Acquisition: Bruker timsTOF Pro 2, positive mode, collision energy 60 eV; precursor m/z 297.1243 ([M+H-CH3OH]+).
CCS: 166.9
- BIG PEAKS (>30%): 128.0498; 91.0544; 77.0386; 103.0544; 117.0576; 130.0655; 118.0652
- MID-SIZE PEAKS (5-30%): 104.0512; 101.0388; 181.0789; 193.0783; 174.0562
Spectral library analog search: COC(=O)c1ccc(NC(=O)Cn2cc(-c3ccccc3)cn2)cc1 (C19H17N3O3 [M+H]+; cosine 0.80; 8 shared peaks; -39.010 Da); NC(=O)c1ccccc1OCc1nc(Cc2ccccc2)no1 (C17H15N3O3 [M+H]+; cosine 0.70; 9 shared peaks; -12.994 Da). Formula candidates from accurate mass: C12H26Cl2N4O2 (-0.1 ppm), C11H26ClN4O3P (+0.4 ppm), C18H20N2O4 (+2.8 ppm), C16H22F2N2OS (+3.5 ppm); 50 CHNOPSFCl formulas within 10 ppm. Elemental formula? C18H20N2O4. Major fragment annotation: 130.0655 C9H8N+, 128.0498 C9H6N+, 118.0652 C8H8N+, 117.0576 C8H7N+, 104.0512 C7H6N+, 103.0544 C8H7+, 91.0544 C7H7+, 77.0386 C6H5+. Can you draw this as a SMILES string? CCc1cccc(C(=O)OC)c1NC(=O)c1noc2c1CCCC2.
